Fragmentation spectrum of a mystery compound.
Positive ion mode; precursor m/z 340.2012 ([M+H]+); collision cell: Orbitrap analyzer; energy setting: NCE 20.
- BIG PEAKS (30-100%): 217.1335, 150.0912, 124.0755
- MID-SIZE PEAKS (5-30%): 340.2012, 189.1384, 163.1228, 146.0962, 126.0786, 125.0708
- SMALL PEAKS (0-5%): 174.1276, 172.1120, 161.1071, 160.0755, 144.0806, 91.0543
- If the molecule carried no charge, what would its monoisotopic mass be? 339.1947
- What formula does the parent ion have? C20H26N3O2+
- Assign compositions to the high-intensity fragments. 217.1335 C13H17N2O+, 189.1384 C12H17N2+, 163.1228 C10H15N2+, 150.0912 C9H12NO+, 146.0962 C10H12N+, 126.0786 C6H10N2O+, 125.0708 C6H9N2O+, 124.0755 C7H10NO+
- Fragment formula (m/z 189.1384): C12H17N2+
- Identify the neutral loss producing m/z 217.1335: C7H9NO
- Identify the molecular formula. C20H25N3O2
- What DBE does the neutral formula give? 10
- Identify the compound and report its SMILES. CCC(Cc1ccccc1)=NNC(=O)C(C)Nc1ccccc1OC
